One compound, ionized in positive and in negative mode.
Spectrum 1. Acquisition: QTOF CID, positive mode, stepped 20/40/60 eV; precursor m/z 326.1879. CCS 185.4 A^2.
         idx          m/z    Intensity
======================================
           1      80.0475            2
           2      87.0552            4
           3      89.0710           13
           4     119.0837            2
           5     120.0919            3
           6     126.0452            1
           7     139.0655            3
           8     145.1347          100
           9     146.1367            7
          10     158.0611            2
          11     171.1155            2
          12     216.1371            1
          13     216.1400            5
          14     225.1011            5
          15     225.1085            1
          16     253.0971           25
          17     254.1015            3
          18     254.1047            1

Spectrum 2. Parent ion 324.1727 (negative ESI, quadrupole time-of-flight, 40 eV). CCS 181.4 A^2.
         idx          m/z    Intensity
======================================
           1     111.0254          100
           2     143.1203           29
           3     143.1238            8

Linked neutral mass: 325.1806 from 326.1879 as [M+H]+; 325.1800 from 324.1727 as [M-H]-
- Which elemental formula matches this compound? C16H24FN3O3
- Fragment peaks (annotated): from the [M-H]- precursor, 143.1203 C7H15N2O-, 111.0254 C6H4FO-
- SMILES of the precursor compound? CN(CC(=O)NC(C)(C)C)C(=O)NCCOc1ccc(F)cc1
